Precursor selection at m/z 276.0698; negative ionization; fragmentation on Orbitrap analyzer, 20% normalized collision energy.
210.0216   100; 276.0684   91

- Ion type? [M-H]-
- What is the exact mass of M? 277.0773
- Which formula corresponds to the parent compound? C14H15NO3S
- Translate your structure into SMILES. O=C(NS(=O)(=O)c1ccccc1)C1CC2C=CC1C2
